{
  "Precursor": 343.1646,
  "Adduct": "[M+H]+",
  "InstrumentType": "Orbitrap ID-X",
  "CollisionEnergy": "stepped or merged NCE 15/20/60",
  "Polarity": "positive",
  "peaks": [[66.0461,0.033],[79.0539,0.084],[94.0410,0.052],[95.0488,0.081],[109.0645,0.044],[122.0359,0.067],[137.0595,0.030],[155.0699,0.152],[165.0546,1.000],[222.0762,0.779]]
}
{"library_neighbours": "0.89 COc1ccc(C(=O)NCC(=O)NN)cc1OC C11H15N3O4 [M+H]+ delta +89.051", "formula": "C19H22N2O4", "fragments": "222.0762 C11H12NO4+, 165.0546 C9H9O3+, 137.0595 C8H9O2+, 122.0359 C7H6O2+, 109.0645 C7H9O+, 95.0488 C6H7O+, 94.0410 C6H6O+, 79.0539 C6H7+", "smiles": "COc1ccc(C(=O)NCC(=O)Nc2cc(C)cc(C)c2)cc1OC"}
